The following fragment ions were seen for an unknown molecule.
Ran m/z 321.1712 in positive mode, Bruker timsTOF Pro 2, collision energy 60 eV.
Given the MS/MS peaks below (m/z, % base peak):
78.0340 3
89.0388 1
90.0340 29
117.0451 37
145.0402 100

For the [M+H]+ case the neutral comes to 321.1712 - 1.0073 = 320.1639 Da.
30 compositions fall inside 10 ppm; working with C19H20N4O (+0.7 ppm; RDBE 12).
Fragment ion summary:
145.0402 C8H5N2O+, loss of C11H16N2
117.0451 C7H5N2+, loss of C12H16N2O
78.0340 C5H4N+, loss of C14H17N3O
These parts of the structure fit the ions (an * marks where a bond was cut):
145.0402 *C(=O)c1cnn2ccccc12
117.0451 *c1cnn2ccccc12
Record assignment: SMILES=CN1CCN(C(=O)c2cnn3ccccc23)C(c2ccccc2)C1; formula=C19H20N4O
